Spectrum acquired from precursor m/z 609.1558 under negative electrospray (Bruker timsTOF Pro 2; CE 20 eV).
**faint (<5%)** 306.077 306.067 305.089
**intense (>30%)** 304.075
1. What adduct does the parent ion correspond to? [2M-H]-
2. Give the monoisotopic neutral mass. 305.0819
3. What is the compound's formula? C16H16ClNO3
